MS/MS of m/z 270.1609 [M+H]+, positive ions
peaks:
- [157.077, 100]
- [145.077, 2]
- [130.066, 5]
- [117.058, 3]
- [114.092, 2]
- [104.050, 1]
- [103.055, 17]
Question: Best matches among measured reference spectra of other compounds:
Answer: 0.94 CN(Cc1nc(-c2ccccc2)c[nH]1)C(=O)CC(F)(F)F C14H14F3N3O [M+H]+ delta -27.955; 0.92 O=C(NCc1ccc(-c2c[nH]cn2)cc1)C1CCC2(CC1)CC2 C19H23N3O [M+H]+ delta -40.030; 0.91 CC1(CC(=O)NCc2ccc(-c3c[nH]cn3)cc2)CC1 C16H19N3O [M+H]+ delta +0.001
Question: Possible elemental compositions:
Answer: C8H21ClFN7 (+1.9 ppm), C16H19N3O (+3.0 ppm), C13H23N3OS (-9.5 ppm); 12 CHNOPSFCl formulas within 10 ppm
Question: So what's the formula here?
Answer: C16H19N3O
Question: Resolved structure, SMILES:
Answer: O=C(NCc1ncc(-c2ccccc2)[nH]1)C1CCCC1
Question: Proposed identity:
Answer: N-[(5-phenyl-1H-imidazol-2-yl)methyl]cyclopentanecarboxamide
Question: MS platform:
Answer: Bruker timsTOF Pro 2
Question: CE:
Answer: 40 eV
Question: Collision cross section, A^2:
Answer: 170.0
